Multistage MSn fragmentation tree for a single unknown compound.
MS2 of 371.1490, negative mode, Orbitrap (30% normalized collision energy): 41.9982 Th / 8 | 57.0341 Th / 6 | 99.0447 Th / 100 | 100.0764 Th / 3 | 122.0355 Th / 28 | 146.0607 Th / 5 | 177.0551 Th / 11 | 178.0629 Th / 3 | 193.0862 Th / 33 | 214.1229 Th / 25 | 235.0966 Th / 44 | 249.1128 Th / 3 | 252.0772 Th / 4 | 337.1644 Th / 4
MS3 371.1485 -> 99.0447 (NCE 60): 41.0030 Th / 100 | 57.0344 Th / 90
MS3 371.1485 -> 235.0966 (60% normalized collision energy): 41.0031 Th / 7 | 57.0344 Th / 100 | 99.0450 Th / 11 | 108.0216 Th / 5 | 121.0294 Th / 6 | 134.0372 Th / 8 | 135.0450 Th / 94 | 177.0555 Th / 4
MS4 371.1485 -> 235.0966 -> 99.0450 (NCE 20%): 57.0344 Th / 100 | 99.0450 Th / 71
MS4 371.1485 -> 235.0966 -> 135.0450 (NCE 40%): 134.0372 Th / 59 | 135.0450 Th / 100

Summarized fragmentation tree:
C21H23O6- -(C16H16O4)-> C5H7O2-
C21H23O6- -(C8H8O2)-> C13H15O4- -(C8H8O2)-> C5H7O2-
C21H23O6- -(C8H8O2)-> C13H15O4- -(C5H8O2)-> C8H7O2-
1. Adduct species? [M-H]-
2. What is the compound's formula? C21H24O6
3. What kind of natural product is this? Shikimates and Phenylpropanoids / Diarylheptanoids / Linear diarylheptanoids
4. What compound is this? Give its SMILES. COc1cc(CCC(=O)CC(=O)CCc2ccc(O)c(OC)c2)ccc1O
5. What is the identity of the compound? Tetrahydrocurcumin
6. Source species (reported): Curcuma longa
